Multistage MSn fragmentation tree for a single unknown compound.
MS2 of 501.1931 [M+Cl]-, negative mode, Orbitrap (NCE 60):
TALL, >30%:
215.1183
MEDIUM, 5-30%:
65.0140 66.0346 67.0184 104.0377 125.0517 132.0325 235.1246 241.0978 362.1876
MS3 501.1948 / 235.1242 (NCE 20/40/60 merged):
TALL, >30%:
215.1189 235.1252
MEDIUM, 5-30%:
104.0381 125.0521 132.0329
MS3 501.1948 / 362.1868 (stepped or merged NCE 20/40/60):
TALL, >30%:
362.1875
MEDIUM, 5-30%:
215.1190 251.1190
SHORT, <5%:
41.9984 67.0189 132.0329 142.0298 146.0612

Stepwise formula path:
C23H27ClFN8O2-, minus C7H12ClFN6O2 gives C16H15N2-
FORMULA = C23H27FN8O2
SMILES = O=C(Nc1ccc(F)c(NC(=O)C2CCCCC2)c1)C1CCN(c2ccc3nnnn3n2)CC1
